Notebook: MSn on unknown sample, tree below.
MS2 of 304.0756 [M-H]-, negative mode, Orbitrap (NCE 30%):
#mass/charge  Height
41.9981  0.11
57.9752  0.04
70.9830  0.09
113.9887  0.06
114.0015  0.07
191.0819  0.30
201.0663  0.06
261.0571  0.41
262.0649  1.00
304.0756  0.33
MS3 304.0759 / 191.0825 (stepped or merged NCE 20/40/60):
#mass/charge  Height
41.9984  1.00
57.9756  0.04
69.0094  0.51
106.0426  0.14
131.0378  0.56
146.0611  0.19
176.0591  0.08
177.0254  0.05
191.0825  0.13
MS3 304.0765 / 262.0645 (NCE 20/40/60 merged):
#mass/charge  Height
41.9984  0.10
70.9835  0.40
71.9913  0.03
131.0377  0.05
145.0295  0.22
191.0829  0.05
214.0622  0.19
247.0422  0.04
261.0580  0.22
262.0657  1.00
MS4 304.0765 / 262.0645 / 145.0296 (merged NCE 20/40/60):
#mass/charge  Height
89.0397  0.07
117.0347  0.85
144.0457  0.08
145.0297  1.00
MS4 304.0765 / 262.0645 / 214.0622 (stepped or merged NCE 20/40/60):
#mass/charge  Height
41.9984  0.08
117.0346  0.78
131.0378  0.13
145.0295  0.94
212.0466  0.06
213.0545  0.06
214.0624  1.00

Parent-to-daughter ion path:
C14H14N3O3S-, minus C2H2O gives C12H12N3O2S-, minus CH4S gives C11H8N3O2-
Suggest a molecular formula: C14H15N3O3S. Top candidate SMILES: O=C(C)CSc1nc(=O)c(Cc2ccc(OC)cc2)n[nH]1.
